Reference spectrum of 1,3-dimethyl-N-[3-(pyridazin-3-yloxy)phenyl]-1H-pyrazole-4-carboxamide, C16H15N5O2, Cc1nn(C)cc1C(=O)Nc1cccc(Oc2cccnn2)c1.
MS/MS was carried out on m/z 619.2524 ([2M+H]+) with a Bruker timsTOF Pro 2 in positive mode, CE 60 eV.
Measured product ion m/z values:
strong (>30%): 97.0758 [C5H9N2+] 123.0556 [C6H7N2O+]
medium (5-30%): 214.0617 [C11H8N3O2+] 292.1217 [C16H14N5O+] 310.1281 [C16H16N5O2+]
